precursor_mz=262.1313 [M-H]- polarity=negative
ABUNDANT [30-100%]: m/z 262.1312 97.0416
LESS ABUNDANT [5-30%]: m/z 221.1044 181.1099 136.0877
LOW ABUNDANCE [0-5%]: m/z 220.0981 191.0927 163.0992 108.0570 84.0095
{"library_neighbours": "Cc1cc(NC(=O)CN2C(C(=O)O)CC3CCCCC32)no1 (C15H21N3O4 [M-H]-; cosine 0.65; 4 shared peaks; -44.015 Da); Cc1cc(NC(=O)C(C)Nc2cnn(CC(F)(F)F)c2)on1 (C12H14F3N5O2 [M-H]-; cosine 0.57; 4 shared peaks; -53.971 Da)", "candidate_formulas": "C12H17N5O2 (+1.3 ppm), C9H18FN5O3 (-3.0 ppm), C7H18ClN9 (+4.6 ppm); 8 CHNOPSFCl formulas within 10 ppm", "formula": "C12H17N5O2", "precursor_ion": "C12H16N5O2-", "fragments": "181.1099 C8H13N4O-, 136.0877 C7H10N3-, 97.0416 C4H5N2O-", "groups": "amide, pyrazole", "smiles": "CCn1cc(NC(C)C(=O)Nc2cc(C)no2)cn1", "name": "2-[(1-ethyl-1H-pyrazol-4-yl)amino]-N-(3-methyl-1,2-oxazol-5-yl)propanamide", "instrument": "Bruker timsTOF Pro 2", "collision_energy": "20/40/60 eV combined", "ccs": "167.2"}
